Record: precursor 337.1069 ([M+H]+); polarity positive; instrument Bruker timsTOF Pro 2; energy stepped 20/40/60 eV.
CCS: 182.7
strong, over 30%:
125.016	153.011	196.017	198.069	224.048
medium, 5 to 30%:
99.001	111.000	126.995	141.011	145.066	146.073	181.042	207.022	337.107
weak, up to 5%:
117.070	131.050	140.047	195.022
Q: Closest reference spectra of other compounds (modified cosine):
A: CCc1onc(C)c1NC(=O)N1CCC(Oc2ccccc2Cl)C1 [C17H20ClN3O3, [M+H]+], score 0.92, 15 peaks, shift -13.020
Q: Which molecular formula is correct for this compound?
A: C15H17ClN4O3
Q: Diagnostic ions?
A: 125.016 = chlorobenzyl
Q: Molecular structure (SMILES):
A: c1(Cl)ccc(OC2CCN(C(=O)NCc3noc(C)n3)C2)cc1
